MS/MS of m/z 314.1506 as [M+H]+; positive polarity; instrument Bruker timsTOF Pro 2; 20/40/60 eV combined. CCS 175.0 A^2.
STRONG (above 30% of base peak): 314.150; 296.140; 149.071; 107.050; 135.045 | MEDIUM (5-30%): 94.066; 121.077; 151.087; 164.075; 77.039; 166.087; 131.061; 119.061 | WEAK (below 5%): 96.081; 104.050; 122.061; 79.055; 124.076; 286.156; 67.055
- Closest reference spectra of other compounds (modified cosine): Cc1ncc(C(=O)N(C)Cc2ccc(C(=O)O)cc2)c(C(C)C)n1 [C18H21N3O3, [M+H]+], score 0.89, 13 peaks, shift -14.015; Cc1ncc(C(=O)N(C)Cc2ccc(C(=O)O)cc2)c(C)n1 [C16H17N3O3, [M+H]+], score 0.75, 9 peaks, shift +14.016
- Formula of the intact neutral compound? C17H19N3O3
- Assigned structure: CN(Cc1ccc(C(=O)O)cc1)C(=O)c1cncnc1C(C)C
- Which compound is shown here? 4-({N-methyl-1-[4-(propan-2-yl)pyrimidin-5-yl]formamido}methyl)benzoic acid
